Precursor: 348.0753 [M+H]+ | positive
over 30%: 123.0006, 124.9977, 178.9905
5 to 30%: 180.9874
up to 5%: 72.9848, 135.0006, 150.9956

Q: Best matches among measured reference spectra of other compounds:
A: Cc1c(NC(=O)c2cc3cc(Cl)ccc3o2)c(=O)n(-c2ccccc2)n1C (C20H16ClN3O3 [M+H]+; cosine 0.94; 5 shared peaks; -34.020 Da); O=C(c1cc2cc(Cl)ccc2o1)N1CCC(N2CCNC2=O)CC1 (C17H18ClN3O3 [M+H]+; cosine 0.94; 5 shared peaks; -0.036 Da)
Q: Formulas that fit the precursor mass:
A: C12H21ClF2NO2PS (-2.0 ppm), C16H14ClN3O4 (+2.1 ppm), C13H16F2N3O2PS (+3.3 ppm), C14H13ClF3N3O2 (+9.2 ppm); 99 CHNOPSFCl formulas within 10 ppm
Q: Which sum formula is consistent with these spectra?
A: C16H14ClN3O4
Q: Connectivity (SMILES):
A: Cc1noc(C2CC(O)CN2C(=O)c2cc3cc(Cl)ccc3o2)n1
Q: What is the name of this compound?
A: (3R,5R)-1-(5-chloro-1-benzofuran-2-carbonyl)-5-(3-methyl-1,2,4-oxadiazol-5-yl)pyrrolidin-3-ol
Q: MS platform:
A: Bruker timsTOF Pro 2
Q: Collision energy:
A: 60 eV
Q: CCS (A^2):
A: 180.8
